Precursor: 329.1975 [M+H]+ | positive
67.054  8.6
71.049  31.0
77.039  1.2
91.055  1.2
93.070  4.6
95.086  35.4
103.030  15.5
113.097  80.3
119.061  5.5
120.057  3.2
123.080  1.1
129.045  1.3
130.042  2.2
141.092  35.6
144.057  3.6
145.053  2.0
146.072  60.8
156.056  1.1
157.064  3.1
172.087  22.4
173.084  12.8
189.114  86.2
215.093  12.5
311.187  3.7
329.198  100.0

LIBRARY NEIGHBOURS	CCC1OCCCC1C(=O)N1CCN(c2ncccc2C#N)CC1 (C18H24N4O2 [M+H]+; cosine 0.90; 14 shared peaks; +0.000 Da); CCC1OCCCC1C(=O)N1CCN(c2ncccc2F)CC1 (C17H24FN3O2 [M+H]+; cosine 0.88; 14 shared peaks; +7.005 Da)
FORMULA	C18H24N4O2
RDBE	9
SMILES	CCC1OCCCC1C(=O)N1CCN(c2ccc(C#N)cn2)CC1
INSTRUMENT	Bruker timsTOF Pro 2
COLLISION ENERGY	stepped 20/40/60 eV
CCS	183.8
